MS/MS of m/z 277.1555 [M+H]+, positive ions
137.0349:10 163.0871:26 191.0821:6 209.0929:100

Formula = C15H20N2O3
Fragments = 209.0929 C10H13N2O3+, 191.0821 C10H11N2O2+, 163.0871 C9H11N2O+, 137.0349 C6H5N2O2+
Smiles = O=C(Nc1ccc(OC2CCCC2)nc1)C(O)C1CC1
Instrument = Bruker timsTOF Pro 2
Collision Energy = 20 eV
Ccs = 173.0
